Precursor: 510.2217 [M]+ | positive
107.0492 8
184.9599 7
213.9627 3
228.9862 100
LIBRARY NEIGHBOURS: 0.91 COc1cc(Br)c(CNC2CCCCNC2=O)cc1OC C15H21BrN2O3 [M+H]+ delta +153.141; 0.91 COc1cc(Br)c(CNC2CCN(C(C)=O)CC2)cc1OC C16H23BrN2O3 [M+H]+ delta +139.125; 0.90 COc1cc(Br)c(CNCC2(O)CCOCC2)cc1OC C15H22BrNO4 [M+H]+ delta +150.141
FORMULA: C26H41BrNO4+
CLASS: Monoterpenoids
NAME: Pinaverium
SMILES: COc1cc(Br)c(C[N+]2(CCOCCC3CCC4CC3C4(C)C)CCOCC2)cc1OC
INSTRUMENT: Orbitrap ID-X
COLLISION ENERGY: NCE 60%
